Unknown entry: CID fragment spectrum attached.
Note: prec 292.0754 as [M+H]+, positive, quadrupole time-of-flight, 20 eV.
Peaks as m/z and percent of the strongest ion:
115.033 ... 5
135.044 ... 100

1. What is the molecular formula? C13H13N3O3S
2. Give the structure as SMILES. Cc1cnc(NC(=O)NCc2ccc3c(c2)OCO3)s1
